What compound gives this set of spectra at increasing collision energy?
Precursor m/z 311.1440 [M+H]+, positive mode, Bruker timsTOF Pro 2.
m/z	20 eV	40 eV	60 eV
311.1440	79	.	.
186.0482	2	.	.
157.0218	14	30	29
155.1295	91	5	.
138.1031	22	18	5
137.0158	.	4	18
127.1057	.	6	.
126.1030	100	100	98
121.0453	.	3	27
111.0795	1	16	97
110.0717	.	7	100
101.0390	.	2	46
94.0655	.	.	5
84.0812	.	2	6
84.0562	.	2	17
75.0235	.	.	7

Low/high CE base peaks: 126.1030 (C6H12N3+) / 110.0717 (C5H8N3+).
FRAGMENTS	157.0218 C8H7ClF+; 155.1295 C7H15N4+; 138.1031 C7H12N3+; 137.0158 C8H6Cl+; 126.1030 C6H12N3+; 121.0453 C8H6F+; 111.0795 C5H9N3+; 110.0717 C5H8N3+
FORMULA	C15H20ClFN4
NAME	[(1S)-1-(2-chloro-4-fluorophenyl)ethyl]({[4-methyl-5-(propan-2-yl)-4H-1,2,4-triazol-3-yl]methyl})amine
SMILES	n1nc(CNC(C)c2ccc(F)cc2Cl)n(C)c1C(C)C
